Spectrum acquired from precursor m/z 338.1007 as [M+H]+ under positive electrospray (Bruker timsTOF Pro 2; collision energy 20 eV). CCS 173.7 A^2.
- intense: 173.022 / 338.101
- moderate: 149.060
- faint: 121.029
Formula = C17H14F3NO3
Precursor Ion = C17H15F3NO3+
Groups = amide, benzene ring, trifluoromethyl
Name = N-[(2,3-dihydro-1,4-benzodioxin-2-yl)methyl]-4-(trifluoromethyl)benzamide
Smiles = FC(F)(F)c1ccc(C(=O)NCC2COc3ccccc3O2)cc1
